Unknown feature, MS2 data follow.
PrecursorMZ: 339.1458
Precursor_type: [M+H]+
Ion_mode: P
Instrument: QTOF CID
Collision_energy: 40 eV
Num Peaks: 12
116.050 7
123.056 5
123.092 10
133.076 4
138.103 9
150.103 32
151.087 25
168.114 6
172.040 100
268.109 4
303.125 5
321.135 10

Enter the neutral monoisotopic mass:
338.1379
Write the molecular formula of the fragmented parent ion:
C18H19N4O3+
Deduce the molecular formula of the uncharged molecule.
C18H18N4O3
Ring/double-bond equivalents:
12
Groups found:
amide, benzene ring, pyridine, imidazole
Report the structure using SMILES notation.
Cn1ccnc1C1OCCC1NC(=O)c1cc2ccccc2[nH]c1=O
